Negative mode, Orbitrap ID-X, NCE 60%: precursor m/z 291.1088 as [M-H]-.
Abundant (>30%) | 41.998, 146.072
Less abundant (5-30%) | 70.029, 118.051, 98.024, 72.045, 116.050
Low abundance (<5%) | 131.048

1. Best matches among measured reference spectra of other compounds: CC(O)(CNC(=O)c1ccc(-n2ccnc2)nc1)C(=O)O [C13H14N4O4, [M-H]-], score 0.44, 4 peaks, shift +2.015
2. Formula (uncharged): C13H16N4O4
3. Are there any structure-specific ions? 41.998 = cyanate
4. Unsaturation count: 8
5. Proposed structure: Cc1cc2ncc(C(=O)NCC(C)(O)C(=O)O)c(C)n2n1
